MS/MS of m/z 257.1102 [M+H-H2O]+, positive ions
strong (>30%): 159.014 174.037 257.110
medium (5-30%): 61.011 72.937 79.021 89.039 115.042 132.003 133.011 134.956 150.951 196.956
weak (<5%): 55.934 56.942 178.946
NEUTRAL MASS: 274.1140
FORMULA: C15H18N2OS
PRECURSOR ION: C15H17N2S+
FRAGMENTS: 174.037 C10H8NS+; 159.014 C9H5NS+; 133.011 C8H5S+; 132.003 C8H4S+
SMILES: CN(C(=O)c1cc2ccccc2s1)C(CN)C1CC1
INSTRUMENT: Orbitrap ID-X, MSn scans merged into one pseudo-MS2
COLLISION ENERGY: NCE 20/40/45/60 merged
